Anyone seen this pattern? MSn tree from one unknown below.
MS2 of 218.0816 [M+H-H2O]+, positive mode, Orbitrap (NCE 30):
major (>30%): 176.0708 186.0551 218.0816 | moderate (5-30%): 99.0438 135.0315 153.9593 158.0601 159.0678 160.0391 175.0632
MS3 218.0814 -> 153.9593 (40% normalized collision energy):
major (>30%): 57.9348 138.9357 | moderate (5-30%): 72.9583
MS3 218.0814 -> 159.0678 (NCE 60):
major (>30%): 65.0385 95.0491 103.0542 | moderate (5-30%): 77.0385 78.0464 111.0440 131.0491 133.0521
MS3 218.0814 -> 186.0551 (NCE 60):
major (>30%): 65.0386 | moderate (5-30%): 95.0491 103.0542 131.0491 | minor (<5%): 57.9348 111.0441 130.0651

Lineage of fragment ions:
C12H12NO3+ -(C2H3O2)-> C10H9NO+
C12H12NO3+ -(CH4O)-> C11H8NO2+
formula: C12H13NO4
class: 1-hydroxy-2-unsubstituted benzenoids
smiles: COC(=O)CC1CC(c2ccc(O)cc2)=NO1
name: 3-(4-HYDROXYPHENYL)-4,5-DIHYDRO-5-ISOXAZOLE-ACETIC ACID METHYL ESTER
